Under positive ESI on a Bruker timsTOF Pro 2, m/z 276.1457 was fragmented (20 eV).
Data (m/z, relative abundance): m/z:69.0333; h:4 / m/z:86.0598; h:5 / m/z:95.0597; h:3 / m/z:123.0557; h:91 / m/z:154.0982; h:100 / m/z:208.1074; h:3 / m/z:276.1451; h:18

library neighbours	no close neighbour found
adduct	[M+H]+
formula	C13H17N5O2
fragments	154.0982 C7H12N3O+, 123.0557 C6H7N2O+, 86.0598 C4H8NO+
smiles	Cn1nccc1CC(=O)NC1CC(O)C1n1cccn1
